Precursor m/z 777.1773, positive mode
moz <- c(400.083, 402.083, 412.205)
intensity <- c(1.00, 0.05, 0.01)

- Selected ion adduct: [2M+Na]+
- Molecule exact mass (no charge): 377.0933
- Which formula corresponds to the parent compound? C18H19NO6S
- Major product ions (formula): 400.083 C18H19NNaO6S+
- What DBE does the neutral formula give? 10
- Which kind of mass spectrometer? Bruker timsTOF Pro 2
- Energy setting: 40 eV
- CCS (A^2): 255.8
